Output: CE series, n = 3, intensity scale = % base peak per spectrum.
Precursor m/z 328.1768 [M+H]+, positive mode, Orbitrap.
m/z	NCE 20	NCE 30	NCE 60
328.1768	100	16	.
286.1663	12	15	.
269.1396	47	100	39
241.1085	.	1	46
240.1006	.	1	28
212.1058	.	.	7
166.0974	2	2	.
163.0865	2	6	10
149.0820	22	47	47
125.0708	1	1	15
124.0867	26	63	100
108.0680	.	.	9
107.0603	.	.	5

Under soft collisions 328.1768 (C17H22N5O2+) leads; under hard collisions 124.0867 (C6H10N3+) leads.
Fragments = 286.1663 C15H20N5O+; 269.1396 C15H17N4O+; 241.1085 C13H13N4O+; 163.0865 C9H11N2O+; 149.0820 C7H9N4+; 124.0867 C6H10N3+
Formula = C17H21N5O2
Smiles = C(C)(=O)N=C(Nc1ccc(OCC)cc1)Nc1nc(C)cc(C)n1
